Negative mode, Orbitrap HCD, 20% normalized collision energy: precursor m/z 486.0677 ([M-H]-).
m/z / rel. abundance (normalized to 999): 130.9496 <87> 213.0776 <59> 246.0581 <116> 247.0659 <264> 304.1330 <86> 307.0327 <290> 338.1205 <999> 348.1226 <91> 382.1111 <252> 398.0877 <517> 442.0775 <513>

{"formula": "C23H21NO7S2", "groups": "carboxylic acid; methoxy; thioether; benzene ring; thiazole", "smiles": "COc1cc(C2c3sc(=O)[nH]c3SCC2(CC(=O)O)C(=O)O)ccc1OCc1ccccc1"}
